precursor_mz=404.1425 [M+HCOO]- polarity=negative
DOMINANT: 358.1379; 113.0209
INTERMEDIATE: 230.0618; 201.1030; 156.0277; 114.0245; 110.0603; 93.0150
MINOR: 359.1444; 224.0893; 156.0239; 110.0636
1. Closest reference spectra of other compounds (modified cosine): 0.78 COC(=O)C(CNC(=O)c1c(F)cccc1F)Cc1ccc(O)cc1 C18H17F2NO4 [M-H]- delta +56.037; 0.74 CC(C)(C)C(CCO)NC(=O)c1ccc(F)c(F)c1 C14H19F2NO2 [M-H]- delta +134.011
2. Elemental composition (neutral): C19H19F2N3O2
3. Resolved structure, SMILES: N1(C(=O)c2ccc(F)cc2F)CCC(C(=O)NCc2cccnc2)CC1
4. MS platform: Bruker timsTOF Pro 2
5. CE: 40 eV
6. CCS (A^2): 196.9
